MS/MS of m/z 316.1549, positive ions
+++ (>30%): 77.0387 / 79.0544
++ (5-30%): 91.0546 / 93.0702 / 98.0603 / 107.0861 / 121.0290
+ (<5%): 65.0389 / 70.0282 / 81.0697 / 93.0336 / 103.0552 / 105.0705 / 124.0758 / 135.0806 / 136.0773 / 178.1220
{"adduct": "[M+H]+", "candidate_formulas": "C10H23ClFN5O3 (+0.9 ppm), C18H21NO4 (+1.8 ppm), C8H23Cl2N9 (+7.2 ppm), C13H27F2NOS2 (-8.2 ppm), C11H26NO7P (+9.3 ppm); 35 CHNOPSFCl formulas within 10 ppm", "formula": "C18H21NO4", "fragments": "107.0861 C8H11+; 98.0603 C5H8NO+; 91.0546 C7H7+; 79.0544 C6H7+; 77.0387 C6H5+", "smiles": "C12CC1C1CC(C(=O)NCCOc3ccc(C(=O)O)cc3)C2C1", "name": "4-[2-({tricyclo[3.2.1.0,2,4]octan-6-yl}formamido)ethoxy]benzoic acid", "instrument": "Bruker timsTOF Pro 2", "collision_energy": "60 eV", "ccs": "181.0"}
